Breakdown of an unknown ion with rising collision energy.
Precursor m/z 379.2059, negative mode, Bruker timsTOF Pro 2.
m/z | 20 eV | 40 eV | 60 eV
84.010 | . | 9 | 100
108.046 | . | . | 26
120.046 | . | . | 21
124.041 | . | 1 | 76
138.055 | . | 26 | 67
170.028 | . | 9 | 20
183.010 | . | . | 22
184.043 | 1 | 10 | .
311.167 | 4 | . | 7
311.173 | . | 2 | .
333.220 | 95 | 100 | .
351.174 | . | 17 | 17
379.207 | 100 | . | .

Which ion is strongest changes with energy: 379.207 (C20H31N2O3S-) at the low end, 84.010 (C3H2NO2-) at the high end.
Adduct	[M-H]-
Formula	C20H32N2O3S
Smiles	CCC(C)(C)C1CCC(NC(=O)CN2C(=O)CC3(CCSC3)C2=O)CC1
Name	2-{6,8-dioxo-2-thia-7-azaspiro[4.4]nonan-7-yl}-N-[4-(2-methylbutan-2-yl)cyclohexyl]acetamide
